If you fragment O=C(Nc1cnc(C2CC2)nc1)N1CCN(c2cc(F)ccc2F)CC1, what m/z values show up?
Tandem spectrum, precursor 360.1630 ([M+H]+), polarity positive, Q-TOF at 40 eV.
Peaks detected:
"m/z (Th)","Int."
"162.067","100"
"134.036","10"
"199.105","7"
"156.063","4"
Collision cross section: 194.8
